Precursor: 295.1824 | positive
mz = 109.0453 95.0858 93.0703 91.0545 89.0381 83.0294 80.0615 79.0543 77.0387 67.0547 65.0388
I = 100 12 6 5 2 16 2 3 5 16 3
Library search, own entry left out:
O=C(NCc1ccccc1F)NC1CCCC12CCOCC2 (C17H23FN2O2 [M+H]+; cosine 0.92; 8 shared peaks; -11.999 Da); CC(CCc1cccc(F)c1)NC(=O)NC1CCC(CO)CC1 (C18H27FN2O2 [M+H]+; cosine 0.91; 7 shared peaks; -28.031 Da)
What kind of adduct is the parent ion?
[M+H]+
Molecular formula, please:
C16H23FN2O2
Which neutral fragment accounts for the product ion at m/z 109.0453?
C9H18N2O2
Hallmark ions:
109.0453 = fluorobenzyl; 91.0545 = benzyl/tropylium; 77.0387 = phenyl
Compound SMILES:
COCCC1(CNC(=O)NCc2ccc(F)cc2)CCC1
MS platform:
Bruker timsTOF Pro 2
Energy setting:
60 eV
CCS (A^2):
166.8
